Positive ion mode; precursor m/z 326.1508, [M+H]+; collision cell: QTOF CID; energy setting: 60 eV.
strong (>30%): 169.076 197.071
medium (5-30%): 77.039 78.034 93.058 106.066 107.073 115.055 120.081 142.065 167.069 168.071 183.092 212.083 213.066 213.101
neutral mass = 325.1426
formula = C18H19N3O3
fragments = 213.066 C12H9N2O2+, 197.071 C12H9N2O+, 183.092 C12H11N2+, 169.076 C11H9N2+, 107.073 C7H9N+, 106.066 C7H8N+, 78.034 C5H4N+, 77.039 C6H5+
diagnostic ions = 77.039 = phenyl
smiles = C1CC(C(=O)O)N(C(=O)c2ccc(N(C)c3ccccc3)nc2)C1
